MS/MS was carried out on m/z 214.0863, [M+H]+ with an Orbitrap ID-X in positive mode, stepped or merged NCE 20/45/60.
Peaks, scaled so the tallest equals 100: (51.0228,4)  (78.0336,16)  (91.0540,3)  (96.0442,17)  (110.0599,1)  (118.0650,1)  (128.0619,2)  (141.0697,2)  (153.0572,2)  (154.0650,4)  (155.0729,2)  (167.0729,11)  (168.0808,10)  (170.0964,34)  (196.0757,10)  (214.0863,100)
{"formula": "C13H11NO2", "groups": "carboxylic acid; benzene ring; pyridine", "smiles": "Cc1c(C(=O)O)cccc1-c1ccccn1"}
